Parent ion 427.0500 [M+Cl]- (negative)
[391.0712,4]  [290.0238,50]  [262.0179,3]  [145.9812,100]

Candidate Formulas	C16H14ClFN6O3 (+1.5 ppm), C16H16F4N2O3S (-3.0 ppm), C12H21FO11S (+4.4 ppm), C19H13ClN6O2 (+4.5 ppm), C14H18F2N4O3S2 (+4.5 ppm); 105 CHNOPSFCl formulas within 5 ppm
Formula	C16H14ClFN6O3
Precursor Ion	C16H14Cl2FN6O3-
Class	Organoheterocyclic compounds > Azoles > Tetrazoles
Groups	carboxylic acid, primary amine, benzene ring, pyridine, aryl fluoride, aryl chloride
Smiles	NC(CC(=O)O)Cn1nnc(-c2ccc(Oc3ncc(Cl)cc3F)cc2)n1
Instrument	Orbitrap ID-X, MSn scans merged into one pseudo-MS2
Collision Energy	merged NCE 15/20/40/60
